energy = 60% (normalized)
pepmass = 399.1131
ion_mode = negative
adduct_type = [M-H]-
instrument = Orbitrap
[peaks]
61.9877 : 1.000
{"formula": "C19H20N4O4S"}
